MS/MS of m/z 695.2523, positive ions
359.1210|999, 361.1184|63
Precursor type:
[2M+Na]+
Empirical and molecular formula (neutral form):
C17H21FN2O2S
Which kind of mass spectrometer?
Bruker timsTOF Pro 2
Energy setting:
stepped 20/40/60 eV
Collision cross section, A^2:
245.5
